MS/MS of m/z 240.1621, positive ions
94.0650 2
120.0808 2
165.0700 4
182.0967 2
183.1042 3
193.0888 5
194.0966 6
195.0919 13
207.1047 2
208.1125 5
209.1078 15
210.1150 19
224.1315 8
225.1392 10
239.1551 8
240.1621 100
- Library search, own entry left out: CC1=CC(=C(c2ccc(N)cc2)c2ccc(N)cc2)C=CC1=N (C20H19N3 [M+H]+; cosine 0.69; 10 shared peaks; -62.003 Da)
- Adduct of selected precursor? [M]+
- Calc. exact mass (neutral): 240.1626
- Formula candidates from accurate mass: C16H20N2 (0.0 ppm), C6H18F2N8 (+1.7 ppm), C13H21FN2O (-4.8 ppm)
- Suggest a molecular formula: C16H20N2
- Fragmentation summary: 225.1392 C15H17N2+, 210.1150 C14H14N2+, 209.1078 C14H13N2+
- What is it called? 3,3',5,5'-Tetramethylbenzidine
- In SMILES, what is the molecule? c1(-c2cc(C)c(N)c(C)c2)cc(C)c(N)c(C)c1
- Which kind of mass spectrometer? Orbitrap ID-X, MSn scans merged into one pseudo-MS2
- CE: NCE 15/20/40/60/75 merged
